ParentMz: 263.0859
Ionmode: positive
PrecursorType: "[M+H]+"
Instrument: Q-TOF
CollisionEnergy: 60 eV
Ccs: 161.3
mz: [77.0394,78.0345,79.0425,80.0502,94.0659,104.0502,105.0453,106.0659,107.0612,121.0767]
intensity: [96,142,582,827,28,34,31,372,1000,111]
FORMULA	C13H14N2O2S
GROUPS	sulfonamide; benzene ring; pyridine
SMILES	CC(NS(=O)(=O)c1ccccc1)c1cccnc1
NAME	N-[1-(pyridin-3-yl)ethyl]benzenesulfonamide
